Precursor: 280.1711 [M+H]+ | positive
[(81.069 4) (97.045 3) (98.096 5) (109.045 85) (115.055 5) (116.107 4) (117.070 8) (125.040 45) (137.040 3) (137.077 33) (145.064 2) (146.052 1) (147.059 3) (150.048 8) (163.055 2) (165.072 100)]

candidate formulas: C9H22FN7S (-1.1 ppm), C16H22FNO2 (+1.3 ppm), C9H19F2N7O (+6.8 ppm); 9 CHNOPSFCl formulas within 10 ppm
formula: C16H22FNO2
rdbe: 6
smiles: OC1CCCC1CNC1CCCOc2cc(F)ccc21
instrument: Bruker timsTOF Pro 2
collision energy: 40 eV
ccs: 164.3
